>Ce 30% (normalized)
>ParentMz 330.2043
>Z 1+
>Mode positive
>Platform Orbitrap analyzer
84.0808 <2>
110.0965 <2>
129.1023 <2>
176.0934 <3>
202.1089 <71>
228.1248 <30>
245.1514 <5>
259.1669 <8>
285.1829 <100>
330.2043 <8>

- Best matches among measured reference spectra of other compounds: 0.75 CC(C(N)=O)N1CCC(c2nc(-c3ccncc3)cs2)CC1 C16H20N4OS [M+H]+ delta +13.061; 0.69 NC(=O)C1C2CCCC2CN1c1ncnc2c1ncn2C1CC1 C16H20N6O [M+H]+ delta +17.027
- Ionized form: [M+H]+
- Neutral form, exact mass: 329.1964
- Formulas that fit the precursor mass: C16H23N7O (+1.9 ppm), C15H27F4NO2 (-2.3 ppm), C14H28N5O2P (-3.2 ppm); 9 CHNOPSFCl formulas within 5 ppm
- Molecular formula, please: C16H23N7O
- Peak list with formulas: 285.1829 C15H21N6+; 228.1248 C12H14N5+; 202.1089 C10H12N5+
- Determine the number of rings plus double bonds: 9
- Compound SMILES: Cc1cc(-n2cccn2)nc(N2CCN(C(C)(C)C(N)=O)CC2)n1
